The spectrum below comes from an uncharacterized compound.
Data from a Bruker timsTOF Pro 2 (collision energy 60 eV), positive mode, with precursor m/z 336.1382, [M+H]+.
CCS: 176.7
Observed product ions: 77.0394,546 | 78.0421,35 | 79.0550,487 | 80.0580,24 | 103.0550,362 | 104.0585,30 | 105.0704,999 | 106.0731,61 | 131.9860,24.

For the [M+H]+ case the neutral comes to 336.1382 - 1.0073 = 335.1309 Da.
formula_candidates=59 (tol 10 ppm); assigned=C16H21N3O3S; error=+1.7 ppm; rdbe=8
The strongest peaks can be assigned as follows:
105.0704 C8H9+, loss of C8H13N3O3S
103.0550 C8H7+, loss of C8H15N3O3S
79.0550 C6H7+, loss of C10H15N3O3S
77.0394 C6H5+, loss of C10H17N3O3S; phenyl
Explained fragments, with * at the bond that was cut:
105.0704 *CCc1ccccc1
103.0550 *CCc1ccccc1
79.0550 *c1ccccc1
77.0394 *c1ccccc1
Formula C16H21N3O3S - structure c1ccccc1CCn1c(O)nnc1S(=O)(=O)CC1CCCC1.
